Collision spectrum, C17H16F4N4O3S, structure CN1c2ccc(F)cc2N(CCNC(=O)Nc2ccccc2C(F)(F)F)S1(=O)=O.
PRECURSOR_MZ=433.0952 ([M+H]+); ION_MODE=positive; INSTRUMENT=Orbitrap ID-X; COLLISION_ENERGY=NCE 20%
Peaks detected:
**High (30-100%)** 162.0525 [C7H7F3N+]
**Mid (5-30%)** 142.0462 [C7H6F2N+] 153.0821 [C8H10FN2+] 165.0822 [C9H10FN2+] 192.0931 [C10H11FN3+] 208.0882 [C10H11FN3O+] 246.0708 [C9H13FN3O2S+]
**Low (0-5%)** 272.0499 [C10H11FN3O3S+]
